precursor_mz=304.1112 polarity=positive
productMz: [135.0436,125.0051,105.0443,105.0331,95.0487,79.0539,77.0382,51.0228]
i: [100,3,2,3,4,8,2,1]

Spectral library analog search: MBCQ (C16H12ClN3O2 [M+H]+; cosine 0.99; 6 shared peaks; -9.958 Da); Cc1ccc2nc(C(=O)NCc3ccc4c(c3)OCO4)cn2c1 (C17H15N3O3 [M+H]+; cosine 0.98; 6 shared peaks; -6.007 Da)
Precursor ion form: [M+H]+
Possible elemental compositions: C15H17N3O2S (-0.7 ppm), C13H19FNO4P (+1.2 ppm), C12H21ClF3NS (+1.3 ppm), C10H20F2NO5P (-2.6 ppm), C9H20Cl2FN5O (+3.4 ppm); 23 CHNOPSFCl formulas within 5 ppm
Proposed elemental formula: C15H17N3O2S
Assign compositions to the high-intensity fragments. 135.0436 C8H7O2+, 95.0487 C6H7O+, 79.0539 C6H7+
What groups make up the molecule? secondary amine; thioether; benzene ring; pyrimidine
Deduced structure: c1cnc(SCCCNCc2ccc3c(c2)OCO3)nc1
Instrument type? Orbitrap ID-X
Collision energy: NCE 60%
